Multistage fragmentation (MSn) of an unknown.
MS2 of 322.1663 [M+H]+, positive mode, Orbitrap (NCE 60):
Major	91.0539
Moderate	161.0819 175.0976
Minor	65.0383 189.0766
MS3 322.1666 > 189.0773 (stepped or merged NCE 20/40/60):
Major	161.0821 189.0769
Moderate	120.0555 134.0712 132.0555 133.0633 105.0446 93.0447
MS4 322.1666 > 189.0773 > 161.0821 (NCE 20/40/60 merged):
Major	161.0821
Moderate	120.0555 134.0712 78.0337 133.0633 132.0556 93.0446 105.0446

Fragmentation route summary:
C18H20N5O+ -(C9H11N)-> C9H9N4O+ -(CO)-> C8H9N4+
- Which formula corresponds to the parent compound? C18H19N5O
- SMILES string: Cn1c(N2CCN(Cc3ccccc3)C(=O)C2)nc2cccnc21
